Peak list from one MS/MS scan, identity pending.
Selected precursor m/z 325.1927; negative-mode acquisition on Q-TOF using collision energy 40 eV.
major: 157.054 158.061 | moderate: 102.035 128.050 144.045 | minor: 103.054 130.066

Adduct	[M-H]-
Precursor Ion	C20H25N2O2-
Fragments	158.061 C10H8NO-; 157.054 C10H7NO-; 144.045 C9H6NO-; 130.066 C9H8N-; 128.050 C9H6N-
Formula	C20H26N2O2
Smiles	O=C(Cn1ccc(=O)c2ccccc21)NCCCC1CCCCC1
